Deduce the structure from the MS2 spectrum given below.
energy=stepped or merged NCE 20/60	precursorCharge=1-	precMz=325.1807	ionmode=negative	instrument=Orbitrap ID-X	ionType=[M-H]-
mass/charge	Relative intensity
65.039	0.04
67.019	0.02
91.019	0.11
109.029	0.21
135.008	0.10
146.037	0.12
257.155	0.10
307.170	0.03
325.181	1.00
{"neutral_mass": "326.1882", "fragments": "146.037 C9H6O2-, 109.029 C6H5O2-, 91.019 C6H3O-", "formula": "C21H26O3", "rdbe": "9", "name": "Malabaricone a", "smiles": "O=C(CCCCCCCCc1ccccc1)c1c(O)cccc1O", "main_family": "Myristicaceae"}
